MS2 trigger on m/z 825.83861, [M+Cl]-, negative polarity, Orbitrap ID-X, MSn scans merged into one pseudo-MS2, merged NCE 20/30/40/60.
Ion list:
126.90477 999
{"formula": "C18H24I3N3O8", "class": "Benzoic acids and derivatives", "groups": "amide; alcohol; benzene ring", "smiles": "CC(=O)N(CC(O)CO)c1c(I)c(C(=O)NCCO)c(I)c(C(=O)NCC(O)CO)c1I", "name": "ioxilan"}
